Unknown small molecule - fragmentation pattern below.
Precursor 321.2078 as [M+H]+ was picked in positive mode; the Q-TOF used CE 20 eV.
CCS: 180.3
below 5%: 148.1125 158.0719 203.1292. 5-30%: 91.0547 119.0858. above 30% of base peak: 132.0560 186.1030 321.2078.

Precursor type [M+H]+; M(neutral) = 321.2078 - 1.0073 = 320.2005 Da.
With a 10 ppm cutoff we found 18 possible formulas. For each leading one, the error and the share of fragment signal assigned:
C20H24N4 +1.3 ppm, 100%
C17H25FN4O -2.2 ppm, 100%
C10H22F2N10 +2.6 ppm, 74%
C19H29ClN2 -4.4 ppm, 10%
C17H28N4S -9.2 ppm, 100%
Rather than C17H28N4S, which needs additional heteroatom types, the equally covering C20H24N4 is selected (+1.3 ppm, RDBE 11).
Observed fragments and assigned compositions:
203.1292 C11H15N4+, loss of C9H10
186.1030 C11H12N3+, loss of C9H13N
132.0560 C7H6N3+, loss of C13H19N
119.0858 C9H11+, loss of C11H14N4
91.0547 C7H7+, loss of C13H18N4; benzyl/tropylium
Q: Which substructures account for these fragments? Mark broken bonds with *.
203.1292 *NC1CCN(c2ccc(C#N)cn2)CC1
186.1030 *C1CCN(c2ccc(C#N)cn2)CC1
119.0858 *CC(C)c1ccccc1
91.0547 *C(*)c1ccccc1
Output: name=6-{4-[(2-phenylpropyl)amino]piperidin-1-yl}pyridine-3-carbonitrile; formula=C20H24N4; smiles=CC(CNC1CCN(c2ccc(C#N)cn2)CC1)c1ccccc1
